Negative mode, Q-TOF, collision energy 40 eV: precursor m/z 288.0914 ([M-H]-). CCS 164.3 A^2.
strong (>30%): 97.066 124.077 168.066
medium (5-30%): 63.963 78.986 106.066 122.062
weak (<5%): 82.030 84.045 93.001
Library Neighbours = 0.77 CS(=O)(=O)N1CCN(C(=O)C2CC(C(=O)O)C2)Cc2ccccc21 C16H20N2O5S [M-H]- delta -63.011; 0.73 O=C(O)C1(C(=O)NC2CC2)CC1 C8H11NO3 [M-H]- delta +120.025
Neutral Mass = 289.0984
Formula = C12H19NO5S
Fragments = 168.066 C8H10NO3-, 124.077 C7H10NO-, 97.066 C6H9O-
Groups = carboxylic acid; amide; sulfone
Smiles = CC(CS(C)(=O)=O)N(C(=O)C1CC1C(=O)O)C1CC1
